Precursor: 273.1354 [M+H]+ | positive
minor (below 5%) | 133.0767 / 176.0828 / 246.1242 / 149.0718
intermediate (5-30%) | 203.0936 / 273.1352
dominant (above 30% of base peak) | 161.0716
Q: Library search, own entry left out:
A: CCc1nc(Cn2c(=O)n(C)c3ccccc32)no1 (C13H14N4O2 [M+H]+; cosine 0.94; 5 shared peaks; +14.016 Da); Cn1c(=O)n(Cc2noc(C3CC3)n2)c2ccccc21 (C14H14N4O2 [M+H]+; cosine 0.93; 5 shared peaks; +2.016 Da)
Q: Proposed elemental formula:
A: C14H16N4O2
Q: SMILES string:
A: c12ccccc1n(C)c(=O)n2Cc1noc(CCC)n1
Q: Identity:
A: 1-methyl-3-[(5-propyl-1,2,4-oxadiazol-3-yl)methyl]-2,3-dihydro-1H-1,3-benzodiazol-2-one
Q: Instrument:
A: Bruker timsTOF Pro 2
Q: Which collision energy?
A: 20 eV
Q: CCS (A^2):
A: 161.1
